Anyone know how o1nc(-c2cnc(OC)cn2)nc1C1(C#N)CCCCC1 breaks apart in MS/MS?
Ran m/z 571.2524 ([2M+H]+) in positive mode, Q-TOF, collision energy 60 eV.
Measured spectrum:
79.0547 3
81.0704 85
108.0810 100
151.0621 38
230.0655 5
286.1304 7
